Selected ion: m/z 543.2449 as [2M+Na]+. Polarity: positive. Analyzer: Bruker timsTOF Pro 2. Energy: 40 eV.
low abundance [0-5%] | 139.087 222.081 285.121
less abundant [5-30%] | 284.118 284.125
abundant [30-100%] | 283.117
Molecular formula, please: C13H16N4O2
Rings/DBs: 8
Which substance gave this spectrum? N-(2,4-dimethylphenyl)-2-(4-methyl-5-oxo-4,5-dihydro-1H-1,2,4-triazol-1-yl)acetamide
Propose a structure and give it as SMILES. Cc1ccc(NC(=O)Cn2ncn(C)c2=O)c(C)c1
